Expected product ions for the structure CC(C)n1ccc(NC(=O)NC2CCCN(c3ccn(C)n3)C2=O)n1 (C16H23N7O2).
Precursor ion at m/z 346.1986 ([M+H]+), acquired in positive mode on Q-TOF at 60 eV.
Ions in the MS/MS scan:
Ion m/z;Height;label
82.040;13;C3H4N3+
84.056;5;C3H6N3+
98.072;6;C4H8N3+
108.056;10;C5H6N3+
110.036;100;C4H4N3O+
148.088;3;C8H10N3+
150.104;51;C8H12N3+
152.083;2;C7H10N3O+
177.115;10;C9H13N4+
Collision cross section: 185.6
